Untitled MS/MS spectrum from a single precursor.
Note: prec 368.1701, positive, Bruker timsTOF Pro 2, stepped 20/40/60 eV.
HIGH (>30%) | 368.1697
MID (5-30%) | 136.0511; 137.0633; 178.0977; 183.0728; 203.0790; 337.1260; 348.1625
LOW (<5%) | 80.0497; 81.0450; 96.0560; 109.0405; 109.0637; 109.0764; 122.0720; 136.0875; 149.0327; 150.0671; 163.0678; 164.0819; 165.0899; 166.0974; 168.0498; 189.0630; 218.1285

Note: [M+H]+ assumed; M = 368.1701 - 1.0073 = 367.1628 Da.
Got 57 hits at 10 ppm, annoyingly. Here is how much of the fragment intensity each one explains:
C14H21F4N5O2 -0.9 ppm, 99%
C15H25F3N3O2P -2.2 ppm, 99%
C17H20F3N5O +2.3 ppm, 100%
C19H26FNO3S +2.9 ppm, 95%
C13H27FN5O2PS +5.8 ppm, 98%
In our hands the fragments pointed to C17H20F3N5O: +2.3 ppm, RDBE 9.
Interpreting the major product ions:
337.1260 C16H16F3N4O+, loss of methylamine (CH5N)
203.0790 C9H10F3N2+, loss of C8H11N3O
183.0728 C9H9F2N2+, loss of C8H12FN3O
178.0977 C9H12N3O+, loss of C8H9F3N2
136.0511 C6H6N3O+, loss of C11H15F3N2
Assign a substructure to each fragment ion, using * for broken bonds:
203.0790 *CC1CCc2nc(C(F)(F)F)cn2C1
178.0977 *CN(C)c1nccn(C2CC2)c1=O
136.0511 *CN(C)c1nccn(*)c1=O
Note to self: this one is CN(CC1CCc2nc(C(F)(F)F)cn2C1)c1nccn(C2CC2)c1=O, C17H20F3N5O.
